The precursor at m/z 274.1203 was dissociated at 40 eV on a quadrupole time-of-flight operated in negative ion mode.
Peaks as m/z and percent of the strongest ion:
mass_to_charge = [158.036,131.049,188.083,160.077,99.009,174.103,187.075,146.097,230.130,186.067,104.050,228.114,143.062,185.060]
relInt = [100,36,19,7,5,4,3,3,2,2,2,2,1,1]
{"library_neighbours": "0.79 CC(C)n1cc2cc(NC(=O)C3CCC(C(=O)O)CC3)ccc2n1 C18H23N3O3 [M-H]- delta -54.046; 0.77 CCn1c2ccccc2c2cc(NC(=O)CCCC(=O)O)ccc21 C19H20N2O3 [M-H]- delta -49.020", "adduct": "[M-H]-", "neutral_mass": "275.1270", "candidate_formulas": "C6H19ClFN7O2 (+1.1 ppm), C11H18FN3O4 (-2.0 ppm), C14H17N3O3 (+2.1 ppm); 16 CHNOPSFCl formulas within 10 ppm", "formula": "C14H17N3O3", "smiles": "CC(C)n1cc2ccc(NC(=O)CCC(=O)O)cc2n1", "name": "3-{[2-(propan-2-yl)-2H-indazol-6-yl]carbamoyl}propanoic acid"}
